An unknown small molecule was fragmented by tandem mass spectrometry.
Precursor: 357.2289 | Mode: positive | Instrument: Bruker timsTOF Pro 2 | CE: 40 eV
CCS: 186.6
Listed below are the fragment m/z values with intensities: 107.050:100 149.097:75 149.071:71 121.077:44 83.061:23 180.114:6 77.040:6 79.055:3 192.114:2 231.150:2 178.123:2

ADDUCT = [M+H]+
NEUTRAL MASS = 356.2212
PRECURSOR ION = C20H29N4O2+
FRAGMENTS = 180.114 C9H14N3O+, 149.097 C10H13O+, 149.071 C8H9N2O+, 121.077 C7H9N2+, 107.050 C7H7O+, 83.061 C4H7N2+, 77.040 C6H5+
DIAGNOSTIC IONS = 77.040 = phenyl
FORMULA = C20H28N4O2
RDBE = 9
GROUPS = lactam; secondary amine; benzene ring; imidazole
SMILES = CC(C)Oc1cccc(CNCC2CC(=O)N(C)C2c2nccn2C)c1
